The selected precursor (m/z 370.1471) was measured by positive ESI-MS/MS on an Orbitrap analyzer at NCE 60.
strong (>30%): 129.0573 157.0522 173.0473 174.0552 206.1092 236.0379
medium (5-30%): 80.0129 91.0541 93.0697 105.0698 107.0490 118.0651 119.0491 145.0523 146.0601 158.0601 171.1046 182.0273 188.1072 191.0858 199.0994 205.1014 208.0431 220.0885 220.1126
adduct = [M+H]+
formula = C21H23NO3S
fragments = 236.0379 C11H10NO3S+; 206.1092 C16H14+; 205.1014 C16H13+; 199.0994 C13H13NO+; 191.0858 C15H11+; 107.0490 C7H7O+; 93.0697 C7H9+; 91.0541 C7H7+
class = Phenylpropanoids and polyketides / Stilbenes
groups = lactam; sulfone; benzene ring
name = Imrecoxib
smiles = CCCN1CC(c2ccc(S(C)(=O)=O)cc2)=C(c2ccc(C)cc2)C1=O
